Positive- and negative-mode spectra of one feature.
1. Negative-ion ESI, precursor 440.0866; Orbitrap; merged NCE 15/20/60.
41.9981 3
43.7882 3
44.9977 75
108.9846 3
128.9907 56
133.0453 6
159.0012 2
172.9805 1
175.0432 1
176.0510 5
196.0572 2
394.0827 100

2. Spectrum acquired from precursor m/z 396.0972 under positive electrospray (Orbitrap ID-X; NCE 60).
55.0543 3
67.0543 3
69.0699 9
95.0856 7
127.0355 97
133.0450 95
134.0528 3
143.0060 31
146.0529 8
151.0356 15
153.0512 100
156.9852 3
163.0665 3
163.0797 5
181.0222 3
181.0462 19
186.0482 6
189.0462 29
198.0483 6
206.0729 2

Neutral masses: 395.0884 from 440.0866 as [M+HCOO]-; 395.0899 from 396.0972 as [M+H]+.
Which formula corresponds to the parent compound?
C20H17ClF3NO2
Label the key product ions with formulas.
from the [M+HCOO]- precursor, 394.0827 C20H16ClF3NO2-; 133.0453 C9H6F-; 128.9907 C6H3ClF-; 108.9846 C6H2Cl-; 41.9981 CNO-
Inferred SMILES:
O=C(NC1CCOC1c1ccc(Cl)c(F)c1)C1CC1c1c(F)cccc1F
